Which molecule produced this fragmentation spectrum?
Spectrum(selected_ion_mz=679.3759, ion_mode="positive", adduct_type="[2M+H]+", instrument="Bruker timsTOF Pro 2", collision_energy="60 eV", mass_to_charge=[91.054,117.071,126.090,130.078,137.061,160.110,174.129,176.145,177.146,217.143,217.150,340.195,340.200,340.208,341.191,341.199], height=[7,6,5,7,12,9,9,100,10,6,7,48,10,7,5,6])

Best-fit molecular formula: C21H25NO3
Tentative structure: COc1ccc(OCC(=O)N2CCC(Cc3ccccc3)CC2)cc1
